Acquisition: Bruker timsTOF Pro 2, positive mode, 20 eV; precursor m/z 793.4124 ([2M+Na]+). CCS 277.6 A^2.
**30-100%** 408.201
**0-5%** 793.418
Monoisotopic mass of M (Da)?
385.2114
From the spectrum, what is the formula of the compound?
C20H27N5O3
